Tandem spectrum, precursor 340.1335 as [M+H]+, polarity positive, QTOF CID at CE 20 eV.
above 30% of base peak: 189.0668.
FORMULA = C15H21N3O4S
FRAGMENTS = 189.0668 C10H9N2O2+
RDBE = 7
SMILES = CCn1c(=O)[nH]c2ccc(C(=O)N(C)CCS(=O)(=O)CC)cc21
